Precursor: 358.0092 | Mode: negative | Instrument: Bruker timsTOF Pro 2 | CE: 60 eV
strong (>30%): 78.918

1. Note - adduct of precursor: [M-H]-
2. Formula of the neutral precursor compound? C14H15BrFNO4
3. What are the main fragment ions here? 78.918 Br-
4. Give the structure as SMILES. O=C(O)CN(C(=O)c1cc(F)cc(Br)c1)C1CCOCC1
